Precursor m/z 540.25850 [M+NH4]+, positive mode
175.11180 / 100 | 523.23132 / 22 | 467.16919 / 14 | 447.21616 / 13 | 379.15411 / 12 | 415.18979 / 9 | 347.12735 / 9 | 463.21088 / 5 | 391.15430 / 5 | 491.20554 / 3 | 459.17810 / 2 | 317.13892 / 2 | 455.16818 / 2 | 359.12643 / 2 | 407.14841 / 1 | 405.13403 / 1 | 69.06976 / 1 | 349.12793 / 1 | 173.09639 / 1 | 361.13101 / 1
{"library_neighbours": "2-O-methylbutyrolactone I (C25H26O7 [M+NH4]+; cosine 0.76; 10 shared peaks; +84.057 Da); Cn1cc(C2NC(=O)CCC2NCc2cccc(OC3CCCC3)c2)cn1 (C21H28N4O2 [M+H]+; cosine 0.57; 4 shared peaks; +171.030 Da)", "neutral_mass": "522.2254", "candidate_formulas": "C24H41ClFN2O3PS (-0.3 ppm), C31H33ClF2N2O (-0.5 ppm), C30H34O8 (-1.3 ppm), C25H38Cl2F6 (-1.5 ppm), C20H43O11PS (-3.2 ppm); 174 CHNOPSFCl formulas within 5 ppm", "formula": "C30H34O8", "neutral_losses": "H3N (ammonia from the adduct) to 523.23132", "class": "Benzenediols", "smiles": "c1cc(CC2(C(=O)OC)OC(=O)C(OC)=C2c2cc(O)c(O)c(CC=C(C)C)c2)cc(CC=C(C)C)c1O", "instrument": "Orbitrap ID-X", "collision_energy": "NCE 15"}
